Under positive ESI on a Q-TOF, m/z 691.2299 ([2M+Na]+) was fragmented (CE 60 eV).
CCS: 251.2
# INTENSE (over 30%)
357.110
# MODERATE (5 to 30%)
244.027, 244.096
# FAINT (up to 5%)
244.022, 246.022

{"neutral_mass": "334.1197", "formula": "C16H19ClN4O2", "fragments": "244.027 C12H7ClN3O+", "smiles": "Cn1c(CNC(=O)N2CC3C(CO)C3C2)nc2cccc(Cl)c21"}
